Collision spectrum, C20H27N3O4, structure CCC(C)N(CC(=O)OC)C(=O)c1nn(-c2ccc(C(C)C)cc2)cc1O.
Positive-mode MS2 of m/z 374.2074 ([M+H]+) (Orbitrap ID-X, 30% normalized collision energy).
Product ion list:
strong (>30%): 229.097 [C13H13N2O2+] 247.108
medium (5-30%): 90.055 [C3H8NO2+] 146.117 [C7H16NO2+] 258.124 [C14H16N3O2+] 318.145 [C16H20N3O4+]
